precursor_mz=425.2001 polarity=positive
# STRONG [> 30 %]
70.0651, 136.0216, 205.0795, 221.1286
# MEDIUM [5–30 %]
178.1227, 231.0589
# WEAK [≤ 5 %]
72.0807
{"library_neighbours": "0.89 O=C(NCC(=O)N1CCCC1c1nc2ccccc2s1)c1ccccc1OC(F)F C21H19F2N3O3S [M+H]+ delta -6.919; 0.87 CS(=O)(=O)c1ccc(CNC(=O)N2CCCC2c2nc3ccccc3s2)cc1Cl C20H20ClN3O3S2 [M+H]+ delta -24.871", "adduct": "[M+H]+", "candidate_formulas": "C23H28N4O2S (-1.1 ppm), C16H25FN10OS (+2.5 ppm), C24H29N2O3P (+2.9 ppm), C12H31ClF2N8O2S (-4.5 ppm); 69 CHNOPSFCl formulas within 5 ppm", "formula": "C23H28N4O2S", "fragments": "231.0589 C12H11N2OS+; 221.1286 C12H17N2O2+; 205.0795 C11H13N2S+; 136.0216 C7H6NS+; 70.0651 C4H8N+", "smiles": "CN(C)CCOc1cccc(CNC(=O)N2CCCC2c2nc3ccccc3s2)c1", "instrument": "Orbitrap ID-X", "collision_energy": "NCE 30%"}
